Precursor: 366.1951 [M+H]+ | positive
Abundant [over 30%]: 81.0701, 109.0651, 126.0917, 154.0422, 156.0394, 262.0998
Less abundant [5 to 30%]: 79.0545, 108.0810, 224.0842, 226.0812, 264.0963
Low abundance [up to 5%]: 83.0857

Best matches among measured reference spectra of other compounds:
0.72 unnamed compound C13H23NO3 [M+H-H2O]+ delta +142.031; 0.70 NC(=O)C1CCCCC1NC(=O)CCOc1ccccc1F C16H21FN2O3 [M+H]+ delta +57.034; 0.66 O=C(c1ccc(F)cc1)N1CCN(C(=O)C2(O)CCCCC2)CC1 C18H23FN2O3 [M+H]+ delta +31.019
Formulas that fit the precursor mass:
C12H28ClN9S (+0.4 ppm), C19H28ClN3O2 (+2.2 ppm), C17H32FNO2S2 (+5.4 ppm), C12H22F3N9O (-5.8 ppm), C20H31NOS2 (+8.5 ppm); 42 CHNOPSFCl formulas within 10 ppm
What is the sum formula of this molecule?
C19H28ClN3O2
RDBE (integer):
7
Structure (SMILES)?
NC1CCCC(C(=O)NCC(c2ccccc2Cl)N2CCOCC2)C1
Instrument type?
Bruker timsTOF Pro 2
Collision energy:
40 eV
CCS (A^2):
189.9
